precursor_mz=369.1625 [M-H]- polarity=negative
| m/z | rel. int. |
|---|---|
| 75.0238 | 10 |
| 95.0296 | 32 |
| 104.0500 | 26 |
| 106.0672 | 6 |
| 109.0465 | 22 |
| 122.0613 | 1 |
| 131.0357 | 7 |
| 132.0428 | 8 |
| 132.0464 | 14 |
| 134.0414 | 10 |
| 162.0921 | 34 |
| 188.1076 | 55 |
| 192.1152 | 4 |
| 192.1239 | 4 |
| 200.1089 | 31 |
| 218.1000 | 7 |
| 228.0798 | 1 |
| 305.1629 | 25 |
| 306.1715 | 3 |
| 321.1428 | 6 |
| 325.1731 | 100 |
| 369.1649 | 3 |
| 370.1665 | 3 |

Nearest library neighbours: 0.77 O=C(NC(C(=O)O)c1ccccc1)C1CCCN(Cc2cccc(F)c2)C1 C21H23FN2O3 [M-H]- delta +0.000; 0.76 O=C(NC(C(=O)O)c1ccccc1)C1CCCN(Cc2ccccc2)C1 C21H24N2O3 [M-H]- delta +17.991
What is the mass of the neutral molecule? 370.1693
Which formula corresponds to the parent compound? C21H23FN2O3
Elemental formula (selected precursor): C21H22FN2O3-
Product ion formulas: 325.1731 C20H22FN2O-; 188.1076 C12H14NO-; 162.0921 C10H12NO-
What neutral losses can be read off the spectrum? CO2 (carbon dioxide) to 325.1731
What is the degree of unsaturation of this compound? 11
Proposed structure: O=C(O)c1ccc(CNC(=O)C2CCCN(Cc3cccc(F)c3)C2)cc1
What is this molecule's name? 4-[({1-[(3-fluorophenyl)methyl]piperidin-3-yl}formamido)methyl]benzoic acid
Instrument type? Bruker timsTOF Pro 2
Collision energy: 40 eV
Collision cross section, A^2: 202.2
